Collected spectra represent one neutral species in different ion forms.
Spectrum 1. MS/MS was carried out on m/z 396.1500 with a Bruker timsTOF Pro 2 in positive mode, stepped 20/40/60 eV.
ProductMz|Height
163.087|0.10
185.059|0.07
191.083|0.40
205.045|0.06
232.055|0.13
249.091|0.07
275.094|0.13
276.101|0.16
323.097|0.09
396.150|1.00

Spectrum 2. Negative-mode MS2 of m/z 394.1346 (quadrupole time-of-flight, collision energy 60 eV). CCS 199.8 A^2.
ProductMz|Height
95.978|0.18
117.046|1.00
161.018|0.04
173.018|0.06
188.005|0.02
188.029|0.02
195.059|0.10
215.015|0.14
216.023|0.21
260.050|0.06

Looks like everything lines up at 395.1427 from 396.1500 as [M+H]+; 395.1419 from 394.1346 as [M-H]- neutral.
1. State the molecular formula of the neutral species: C20H21N5O2S
2. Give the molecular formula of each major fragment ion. from the [M+H]+ precursor, 323.097 C17H15N4OS+; 275.094 C16H11N4O+; 232.055 C11H10N3OS+; 191.083 C10H11N2O2+; 163.087 C9H11N2O+
3. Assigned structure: c1(NC(=O)c2ccc(C(=O)N(C)C)nc2C)c(SC)cnn1-c1ccccc1
4. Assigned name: N2,N2,6-trimethyl-N5-[4-(methylsulfanyl)-1-phenyl-1H-pyrazol-5-yl]pyridine-2,5-dicarboxamide
